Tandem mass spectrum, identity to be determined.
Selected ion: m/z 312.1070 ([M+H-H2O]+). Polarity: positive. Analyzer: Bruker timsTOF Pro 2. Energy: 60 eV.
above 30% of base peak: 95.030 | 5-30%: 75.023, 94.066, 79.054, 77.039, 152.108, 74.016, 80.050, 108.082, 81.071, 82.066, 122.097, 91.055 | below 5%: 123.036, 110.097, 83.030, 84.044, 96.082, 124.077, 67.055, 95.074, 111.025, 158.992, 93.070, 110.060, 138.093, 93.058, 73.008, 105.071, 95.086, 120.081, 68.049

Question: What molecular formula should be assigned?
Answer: C15H20FNO4S
Question: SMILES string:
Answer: C1(C2COCCN2S(=O)(=O)c2ccccc2F)CCCC1O
Question: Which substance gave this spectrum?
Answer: 2-[4-(2-fluorobenzenesulfonyl)morpholin-3-yl]cyclopentan-1-ol
